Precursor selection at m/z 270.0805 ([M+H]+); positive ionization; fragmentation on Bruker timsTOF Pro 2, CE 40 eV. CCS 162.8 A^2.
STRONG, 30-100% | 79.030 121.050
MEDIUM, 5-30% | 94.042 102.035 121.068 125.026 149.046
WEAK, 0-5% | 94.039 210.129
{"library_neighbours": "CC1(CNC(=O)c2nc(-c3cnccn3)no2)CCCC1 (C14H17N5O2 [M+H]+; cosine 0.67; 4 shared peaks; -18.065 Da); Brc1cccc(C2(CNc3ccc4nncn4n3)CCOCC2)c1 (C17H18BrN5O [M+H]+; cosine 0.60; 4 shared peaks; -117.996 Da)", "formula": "C10H9F2N5O2", "smiles": "CC(F)(F)CNC(=O)c1nc(-c2cnccn2)no1"}
